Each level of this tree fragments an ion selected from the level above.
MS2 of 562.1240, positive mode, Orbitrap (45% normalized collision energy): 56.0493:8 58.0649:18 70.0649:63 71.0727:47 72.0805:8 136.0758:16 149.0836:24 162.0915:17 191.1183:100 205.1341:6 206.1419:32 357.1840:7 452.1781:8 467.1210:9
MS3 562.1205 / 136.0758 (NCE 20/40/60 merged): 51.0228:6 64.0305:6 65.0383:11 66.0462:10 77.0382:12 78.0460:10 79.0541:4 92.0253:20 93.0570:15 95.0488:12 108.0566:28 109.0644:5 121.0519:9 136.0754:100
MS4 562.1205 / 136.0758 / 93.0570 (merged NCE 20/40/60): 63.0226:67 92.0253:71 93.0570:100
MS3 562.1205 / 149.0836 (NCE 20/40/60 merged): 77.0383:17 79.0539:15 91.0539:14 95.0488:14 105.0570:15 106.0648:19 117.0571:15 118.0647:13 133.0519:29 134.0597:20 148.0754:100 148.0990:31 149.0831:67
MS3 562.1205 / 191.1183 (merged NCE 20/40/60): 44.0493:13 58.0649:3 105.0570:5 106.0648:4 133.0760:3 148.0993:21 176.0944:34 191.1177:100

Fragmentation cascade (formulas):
C23H29BrN7O3S+, minus C15H19BrN6O2S gives C8H10NO+, minus C2H3O gives C6H7N+
C23H29BrN7O3S+, minus C14H18BrN6O2S gives C9H11NO+
C23H29BrN7O3S+, minus C12H14BrN5O2S gives C11H15N2O+
Q: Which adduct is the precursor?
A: [M+H]+
Q: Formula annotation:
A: C23H28BrN7O3S
Q: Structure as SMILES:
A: c1(S(=O)(=O)NC)ccccc1Nc1nc(Nc2ccc(N3CCN(C)CC3)cc2OC)ncc1Br
Q: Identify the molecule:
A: ALK inhibitor 1
